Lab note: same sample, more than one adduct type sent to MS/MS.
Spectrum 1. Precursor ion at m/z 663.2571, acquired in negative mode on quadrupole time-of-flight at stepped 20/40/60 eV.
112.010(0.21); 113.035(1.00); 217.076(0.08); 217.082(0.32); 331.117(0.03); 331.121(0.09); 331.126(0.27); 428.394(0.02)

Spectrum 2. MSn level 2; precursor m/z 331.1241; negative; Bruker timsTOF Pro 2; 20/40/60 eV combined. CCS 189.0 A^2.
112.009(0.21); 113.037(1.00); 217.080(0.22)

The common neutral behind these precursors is 332.1322 from 663.2571 as [2M-H]-, 332.1314 from 331.1241 as [M-H]-.
formula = C16H20N4O2S
fragments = from the [2M-H]- precursor, 113.035 C4H5N2O2-; 112.010 C4H4N2S-
smiles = CNC(=O)CNC(=O)Nc1nc(C)c(Cc2cccc(C)c2)s1
